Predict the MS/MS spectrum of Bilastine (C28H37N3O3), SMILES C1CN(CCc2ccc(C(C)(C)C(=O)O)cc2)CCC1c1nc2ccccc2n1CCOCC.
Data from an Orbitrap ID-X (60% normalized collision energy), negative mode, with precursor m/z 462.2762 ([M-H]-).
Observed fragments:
mass | norm. int. | ion
:-: | :-: | :-:
143.0609 | 10 | C9H7N2-
200.1186 | 100 | C12H14N3-
346.2282 | 20 | C23H28N3-
